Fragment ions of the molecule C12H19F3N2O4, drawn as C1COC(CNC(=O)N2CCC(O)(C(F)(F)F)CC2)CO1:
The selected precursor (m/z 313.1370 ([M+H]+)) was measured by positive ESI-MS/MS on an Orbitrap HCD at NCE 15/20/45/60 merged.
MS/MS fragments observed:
43.0179 2% "C2H3O+", 56.0131 17% "C2H2NO+", 57.0335 4% "C3H5O+", 61.0448 2%, 74.0236 8%, 77.0197 11% "C3H3F2+", 85.0448 8%, 103.0354 3% "C5H5F2+"
105.0510 7% "C5H7F2+", 115.0354 27% "C6H5F2+", 125.0208 5% "C4H4F3O+", 132.0619 10% "C6H8F2N+", 135.0416 12% "C6H6F3+", 152.0681 9% "C6H9F3N+", 153.0521 3% "C6H8F3O+", 170.0788 16% "C6H11F3NO+"
196.0581 26% "C7H9F3NO2+", 313.1372 100% "C12H20F3N2O4+"
